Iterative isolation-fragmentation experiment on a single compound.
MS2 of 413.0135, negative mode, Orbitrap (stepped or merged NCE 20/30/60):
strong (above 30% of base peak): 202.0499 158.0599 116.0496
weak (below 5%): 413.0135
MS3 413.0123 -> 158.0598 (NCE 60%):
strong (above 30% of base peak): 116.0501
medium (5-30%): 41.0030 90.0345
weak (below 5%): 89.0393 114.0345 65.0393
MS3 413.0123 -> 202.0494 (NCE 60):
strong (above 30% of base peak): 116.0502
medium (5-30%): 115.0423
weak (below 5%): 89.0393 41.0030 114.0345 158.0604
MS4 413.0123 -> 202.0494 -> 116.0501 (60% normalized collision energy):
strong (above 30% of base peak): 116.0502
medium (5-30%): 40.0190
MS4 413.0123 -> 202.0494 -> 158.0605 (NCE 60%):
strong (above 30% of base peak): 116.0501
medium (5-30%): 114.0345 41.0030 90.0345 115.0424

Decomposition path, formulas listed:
C19H14BrN2O4- -(C8H6BrNO)-> C11H8NO3- -(C3H2O3)-> C8H6N-
C19H14BrN2O4- -(C8H6BrNO)-> C11H8NO3- -(CO2)-> C10H8NO-
adduct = [M-H]-
formula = C19H15BrN2O4
smiles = CC(=O)c1cc(C(=O)OCC(=O)Nc2cccc(Br)c2)c2ccccn12
